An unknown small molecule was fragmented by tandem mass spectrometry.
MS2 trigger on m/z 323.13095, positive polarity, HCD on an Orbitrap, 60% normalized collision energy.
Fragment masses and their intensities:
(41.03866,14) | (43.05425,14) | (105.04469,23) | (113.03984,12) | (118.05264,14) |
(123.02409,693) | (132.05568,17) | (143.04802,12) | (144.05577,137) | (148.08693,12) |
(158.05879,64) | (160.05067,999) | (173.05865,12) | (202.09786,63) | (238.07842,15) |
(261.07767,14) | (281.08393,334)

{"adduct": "[M+H]+", "formula": "C18H15FN4O", "name": "6-[5-(2-FLUOROPHENYL)-1,2,4-OXADIAZOL-3-YL]-1-PROPYL-1H-1,3-BENZODIAZOLE", "smiles": "CCCn1cnc2ccc(-c3noc(-c4ccccc4F)n3)cc21"}
